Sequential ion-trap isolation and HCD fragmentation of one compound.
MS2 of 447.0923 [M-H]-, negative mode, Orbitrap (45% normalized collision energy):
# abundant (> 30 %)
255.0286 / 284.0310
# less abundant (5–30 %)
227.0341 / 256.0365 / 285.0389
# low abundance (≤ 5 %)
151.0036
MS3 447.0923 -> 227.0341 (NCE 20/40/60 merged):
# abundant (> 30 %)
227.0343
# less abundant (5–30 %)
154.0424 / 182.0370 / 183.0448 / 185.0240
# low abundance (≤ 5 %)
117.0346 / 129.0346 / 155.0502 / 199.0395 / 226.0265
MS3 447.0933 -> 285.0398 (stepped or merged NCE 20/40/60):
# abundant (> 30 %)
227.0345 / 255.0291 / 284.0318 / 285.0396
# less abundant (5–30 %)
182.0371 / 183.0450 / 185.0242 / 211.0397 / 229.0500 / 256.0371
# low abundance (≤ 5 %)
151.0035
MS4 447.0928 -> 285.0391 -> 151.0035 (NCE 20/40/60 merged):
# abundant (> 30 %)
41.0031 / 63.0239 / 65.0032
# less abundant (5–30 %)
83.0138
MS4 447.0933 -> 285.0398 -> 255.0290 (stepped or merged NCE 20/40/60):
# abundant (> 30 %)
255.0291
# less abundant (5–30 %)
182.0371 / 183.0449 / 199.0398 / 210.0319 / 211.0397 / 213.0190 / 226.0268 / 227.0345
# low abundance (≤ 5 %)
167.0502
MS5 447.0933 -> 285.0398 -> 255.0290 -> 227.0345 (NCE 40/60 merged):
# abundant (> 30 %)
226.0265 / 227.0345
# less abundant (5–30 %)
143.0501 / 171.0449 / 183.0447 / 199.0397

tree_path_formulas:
C21H19O11- -(C6H10O5)-> C15H9O6- -(CH2O)-> C14H7O5- -(CO)-> C13H7O4-
1. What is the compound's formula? C21H20O11
2. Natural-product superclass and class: Shikimates and Phenylpropanoids / Flavonoids
3. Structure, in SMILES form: O=c1c(OC2OC(CO)C(O)C(O)C2O)c(-c2ccc(O)cc2)oc2cc(O)cc(O)c12
4. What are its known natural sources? Camellia sinensis, Phaseolus vulgaris, Ginkgo biloba and others
